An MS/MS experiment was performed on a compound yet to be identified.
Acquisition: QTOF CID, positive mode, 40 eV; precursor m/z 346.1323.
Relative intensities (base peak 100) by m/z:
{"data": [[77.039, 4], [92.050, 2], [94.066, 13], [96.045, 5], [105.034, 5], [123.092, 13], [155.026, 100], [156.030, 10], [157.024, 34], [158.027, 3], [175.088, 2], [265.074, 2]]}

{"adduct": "[M+H]+", "formula": "C18H20ClN3O2", "smiles": "COc1ccc(CNC2CC(=O)N(C)C2c2cccnc2)cc1Cl"}
